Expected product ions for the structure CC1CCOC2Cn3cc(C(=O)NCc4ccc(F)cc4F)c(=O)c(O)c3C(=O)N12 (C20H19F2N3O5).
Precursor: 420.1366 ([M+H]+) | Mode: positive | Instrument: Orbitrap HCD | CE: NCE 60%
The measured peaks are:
44.0495 , 0.044 / 114.0913 , 0.098 / 127.0352 , 1.000 / 154.0133 , 0.065 / 177.0295 , 0.098 / 195.0400 , 0.043 / 200.0188 , 0.057 / 223.0350 , 0.037 / 233.0920 , 0.073 / 249.0868 , 0.064 / 267.0973 , 0.096 / 295.0924 , 0.364
